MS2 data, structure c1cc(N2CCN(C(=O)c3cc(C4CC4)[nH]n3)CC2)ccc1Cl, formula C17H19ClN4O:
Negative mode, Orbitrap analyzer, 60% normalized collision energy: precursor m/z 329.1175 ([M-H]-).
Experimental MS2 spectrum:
(41.9982,72)
(65.0143,4)
(66.0347,100)
(107.0615,39)
(126.0117,20)
(150.0118,75)
(176.0833,10)
